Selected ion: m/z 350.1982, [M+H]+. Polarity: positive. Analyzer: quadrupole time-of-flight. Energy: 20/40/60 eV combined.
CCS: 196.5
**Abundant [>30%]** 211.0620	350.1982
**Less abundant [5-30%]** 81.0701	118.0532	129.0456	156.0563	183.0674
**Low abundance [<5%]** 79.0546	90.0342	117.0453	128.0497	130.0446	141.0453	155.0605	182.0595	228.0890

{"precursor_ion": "C20H24N5O+", "formula": "C20H23N5O", "smiles": "N#Cc1cnn(-c2ccc(C(=O)N3CCCC3C3CCCC3)cc2)c1N"}
